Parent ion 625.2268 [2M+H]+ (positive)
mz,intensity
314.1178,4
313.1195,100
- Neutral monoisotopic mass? 312.1110
- Elemental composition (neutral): C17H16N2O4
- MS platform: Bruker timsTOF Pro 2
- Collision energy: 20 eV
- CCS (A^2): 247.9
